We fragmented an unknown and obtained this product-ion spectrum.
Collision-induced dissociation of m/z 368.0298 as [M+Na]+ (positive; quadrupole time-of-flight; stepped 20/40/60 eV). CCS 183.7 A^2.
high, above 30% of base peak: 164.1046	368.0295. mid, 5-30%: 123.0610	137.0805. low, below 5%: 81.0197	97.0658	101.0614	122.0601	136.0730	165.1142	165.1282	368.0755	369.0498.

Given [M+Na]+, one obtains M = 368.0298 - 22.9892 = 345.0406 Da.
Elemental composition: C14H20BrNO2S, +2.2 ppm, RDBE 5.
Consistent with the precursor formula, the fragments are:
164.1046 C8H15NNaO+, loss of C6H5BrOS
137.0805 C6H12NNaO+, loss of C8H8BrOS
136.0730 C6H11NNaO+, loss of C8H9BrOS
Substructure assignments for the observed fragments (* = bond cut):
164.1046 *CCCC(=O)NCC(C)C
137.0805 *CC(=O)NCC(C)C
136.0730 *CC(=O)NCC(C)C
The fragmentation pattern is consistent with CC(C)CNC(=O)CCCS(=O)c1ccc(Br)cc1, formula C14H20BrNO2S.
